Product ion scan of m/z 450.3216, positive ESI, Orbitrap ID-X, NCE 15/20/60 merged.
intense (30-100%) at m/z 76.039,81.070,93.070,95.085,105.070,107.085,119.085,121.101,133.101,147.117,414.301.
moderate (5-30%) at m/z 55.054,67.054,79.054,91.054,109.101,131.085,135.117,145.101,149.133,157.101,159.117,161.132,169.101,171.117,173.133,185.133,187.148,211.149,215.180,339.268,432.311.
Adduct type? [M+H]+. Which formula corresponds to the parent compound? C26H43NO5. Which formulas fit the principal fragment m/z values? 414.301 C26H40NO3+; 107.085 C8H11+; 76.039 C2H6NO2+. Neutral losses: H4O2 (two waters) to 414.301. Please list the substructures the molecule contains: carboxylic acid; amide; alcohol; steroid-type tetracycle. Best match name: Glycodeoxycholic acid. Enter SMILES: CC(CCC(=O)NCC(=O)O)C1CCC2C3CCC4CC(O)CCC4(C)C3CC(O)C12C.
